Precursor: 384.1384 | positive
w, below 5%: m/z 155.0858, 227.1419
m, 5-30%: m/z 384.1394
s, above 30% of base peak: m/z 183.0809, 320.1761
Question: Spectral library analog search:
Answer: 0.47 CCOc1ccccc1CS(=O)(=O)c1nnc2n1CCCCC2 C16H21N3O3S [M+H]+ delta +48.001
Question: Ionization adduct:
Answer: [M+H]+
Question: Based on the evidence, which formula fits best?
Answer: C20H21N3O3S
Question: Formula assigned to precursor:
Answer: C20H22N3O3S+
Question: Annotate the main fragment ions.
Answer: 183.0809 C13H11O+
Question: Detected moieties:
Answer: sulfone, benzene ring
Question: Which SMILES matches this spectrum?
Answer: c1cccc(Oc2ccccc2)c1CS(=O)(=O)c1nnc2n1CCCCC2
Question: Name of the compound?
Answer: 3-[(2-phenoxyphenyl)methanesulfonyl]-5H,6H,7H,8H,9H-[1,2,4]triazolo[4,3-a]azepine
Question: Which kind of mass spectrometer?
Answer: Bruker timsTOF Pro 2
Question: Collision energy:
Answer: 20 eV
Question: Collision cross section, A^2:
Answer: 183.5
